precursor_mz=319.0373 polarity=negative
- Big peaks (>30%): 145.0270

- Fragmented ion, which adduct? [M-H]-
- If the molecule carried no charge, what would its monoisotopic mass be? 320.0442
- Formula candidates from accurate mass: C12H11F3N2O3S (+1.0 ppm), C15H5FN6O2 (-3.8 ppm), C15H10F2N2O2S (+4.6 ppm), C22H8O3 (-8.6 ppm), C13H10FN4O3P (-9.0 ppm); 96 CHNOPSFCl formulas within 10 ppm
- Formula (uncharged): C12H11F3N2O3S
- Fragment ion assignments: 145.0270 C7H4F3-
- Which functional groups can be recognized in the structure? sulfonamide; benzene ring; trifluoromethyl
- Resolved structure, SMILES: FC(F)(F)c1ccccc1S(=O)(=O)Nc1c(C)noc1C
- Instrument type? Bruker timsTOF Pro 2
- Collision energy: 40 eV
- CCS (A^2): 157.3
